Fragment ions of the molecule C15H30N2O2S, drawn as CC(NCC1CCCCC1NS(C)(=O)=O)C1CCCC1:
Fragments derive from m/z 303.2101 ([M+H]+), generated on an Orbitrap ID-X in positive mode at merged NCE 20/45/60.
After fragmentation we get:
**s [over 30%]** 55.054	95.085	303.210
**m [5 to 30%]** 67.054	69.070	97.101	112.112	207.116
**w [up to 5%]** 44.049	108.011	190.090
